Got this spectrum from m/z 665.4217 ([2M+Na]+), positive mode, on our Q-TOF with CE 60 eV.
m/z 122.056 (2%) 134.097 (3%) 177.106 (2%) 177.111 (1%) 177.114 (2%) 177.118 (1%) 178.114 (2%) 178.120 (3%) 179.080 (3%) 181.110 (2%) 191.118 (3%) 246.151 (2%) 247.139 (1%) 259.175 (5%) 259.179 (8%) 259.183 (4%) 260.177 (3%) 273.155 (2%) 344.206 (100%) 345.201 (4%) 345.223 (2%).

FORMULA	C16H27N5O2
SMILES	n1ccn(CC2(O)CCN(CC(=O)NC3CCC(C)CC3)C2)n1
